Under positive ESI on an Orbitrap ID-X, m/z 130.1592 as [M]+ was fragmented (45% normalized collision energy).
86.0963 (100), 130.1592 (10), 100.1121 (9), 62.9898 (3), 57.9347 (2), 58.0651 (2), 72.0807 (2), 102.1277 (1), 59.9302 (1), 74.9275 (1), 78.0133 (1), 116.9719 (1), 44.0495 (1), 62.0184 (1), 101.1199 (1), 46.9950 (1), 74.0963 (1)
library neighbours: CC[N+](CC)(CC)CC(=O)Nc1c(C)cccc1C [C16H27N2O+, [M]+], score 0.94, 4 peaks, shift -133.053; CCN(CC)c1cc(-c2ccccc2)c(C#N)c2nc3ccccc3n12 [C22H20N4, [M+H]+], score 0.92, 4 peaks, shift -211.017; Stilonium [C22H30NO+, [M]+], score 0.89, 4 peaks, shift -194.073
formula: C8H20N+
np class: Fatty acids > Fatty acyls
smiles: CC[N+](CC)(CC)CC
name: Tetraethylammonium
reported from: Allium sativum
